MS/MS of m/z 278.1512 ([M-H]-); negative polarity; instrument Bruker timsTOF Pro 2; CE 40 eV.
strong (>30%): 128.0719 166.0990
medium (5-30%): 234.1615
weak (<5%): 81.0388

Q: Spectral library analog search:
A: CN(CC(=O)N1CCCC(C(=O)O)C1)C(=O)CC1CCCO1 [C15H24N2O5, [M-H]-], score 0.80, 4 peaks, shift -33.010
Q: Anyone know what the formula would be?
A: C14H21N3O3
Q: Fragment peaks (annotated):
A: 234.1615 C13H20N3O-; 166.0990 C8H12N3O-; 128.0719 C6H10NO2-
Q: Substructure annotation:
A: carboxylic acid; amide; piperidine; pyrazole
Q: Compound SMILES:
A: Cc1nn(C)cc1CCC(=O)N1CCCC(C(=O)O)C1
